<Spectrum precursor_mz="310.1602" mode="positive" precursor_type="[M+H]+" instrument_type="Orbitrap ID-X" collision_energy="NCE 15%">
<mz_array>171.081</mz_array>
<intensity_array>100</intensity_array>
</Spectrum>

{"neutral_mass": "309.1529", "candidate_formulas": "C20H20FNO (+0.1 ppm), C10H18F3N7O (+1.4 ppm), C11H23N3O7 (-2.2 ppm), C12H24FN3O3S (+2.2 ppm), C12H27N3O2S2 (-5.0 ppm); 14 CHNOPSFCl formulas within 5 ppm", "formula": "C20H20FNO", "precursor_ion": "C20H21FNO+", "fragments": "171.081 C12H11O+", "rdbe": "11", "name": "2-(2-fluorophenyl)-N-[(2-methoxynaphthalen-1-yl)methyl]ethanamine", "smiles": "COc1ccc2ccccc2c1CNCCc1ccccc1F"}
